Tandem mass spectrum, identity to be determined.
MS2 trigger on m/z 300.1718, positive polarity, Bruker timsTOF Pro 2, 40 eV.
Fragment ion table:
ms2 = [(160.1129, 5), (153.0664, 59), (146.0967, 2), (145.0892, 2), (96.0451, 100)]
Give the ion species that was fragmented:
[M+H]+
Give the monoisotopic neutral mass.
299.1634
Formula, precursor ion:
C17H22N3O2+
Label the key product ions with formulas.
160.1129 C11H14N+, 153.0664 C7H9N2O2+
What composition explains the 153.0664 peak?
C7H9N2O2+
The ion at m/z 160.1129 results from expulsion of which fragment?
C6H8N2O2
Molecular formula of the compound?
C17H21N3O2
Double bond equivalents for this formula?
9
Functional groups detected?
aniline nitrogen, benzene ring, pyrimidine
Any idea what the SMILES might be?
CC1CCN(Cc2cn(C)c(=O)n(C)c2=O)c2ccccc21
Which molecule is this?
1,3-dimethyl-5-[(4-methyl-1,2,3,4-tetrahydroquinolin-1-yl)methyl]-1,2,3,4-tetrahydropyrimidine-2,4-dione
